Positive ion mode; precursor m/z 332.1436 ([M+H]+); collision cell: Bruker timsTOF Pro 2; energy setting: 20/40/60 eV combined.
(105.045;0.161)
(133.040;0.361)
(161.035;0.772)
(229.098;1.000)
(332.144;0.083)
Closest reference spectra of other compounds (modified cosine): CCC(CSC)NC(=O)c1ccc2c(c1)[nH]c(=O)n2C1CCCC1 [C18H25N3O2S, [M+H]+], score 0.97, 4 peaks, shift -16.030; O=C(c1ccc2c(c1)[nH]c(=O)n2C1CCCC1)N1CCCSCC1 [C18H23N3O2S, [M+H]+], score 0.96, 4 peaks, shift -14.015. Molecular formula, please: C17H21N3O2S. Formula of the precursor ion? C17H22N3O2S+. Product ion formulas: 229.098 C13H13N2O2+; 161.035 C8H5N2O2+; 133.040 C7H5N2O+. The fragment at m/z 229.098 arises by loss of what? C4H9NS. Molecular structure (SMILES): O=C(c1ccc2c(c1)[nH]c(=O)n2C1CCCC1)N1CCSCC1.
